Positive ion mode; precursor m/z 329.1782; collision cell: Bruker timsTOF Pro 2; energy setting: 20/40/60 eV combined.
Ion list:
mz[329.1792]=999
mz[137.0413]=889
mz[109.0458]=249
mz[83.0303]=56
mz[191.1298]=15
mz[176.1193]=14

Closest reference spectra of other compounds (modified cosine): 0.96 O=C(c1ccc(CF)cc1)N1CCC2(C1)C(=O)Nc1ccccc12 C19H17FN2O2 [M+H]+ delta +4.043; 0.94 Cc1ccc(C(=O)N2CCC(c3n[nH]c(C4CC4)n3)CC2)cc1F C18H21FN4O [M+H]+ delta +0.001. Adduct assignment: [M+H]+. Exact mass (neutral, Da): 328.1699. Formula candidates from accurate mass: C16H26FN2O2P (-2.0 ppm), C18H21FN4O (+3.0 ppm), C10H20N10O3 (-3.2 ppm), C12H26ClFN4O3 (+9.7 ppm); 38 CHNOPSFCl formulas within 10 ppm. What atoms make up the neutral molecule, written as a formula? C18H21FN4O. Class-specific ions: 109.0458 = fluorobenzyl. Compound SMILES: Cc1cccc(C(=O)N2CCCC(c3n[nH]c(C4CC4)n3)C2)c1F. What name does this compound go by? 3-(5-cyclopropyl-1H-1,2,4-triazol-3-yl)-1-(2-fluoro-3-methylbenzoyl)piperidine.
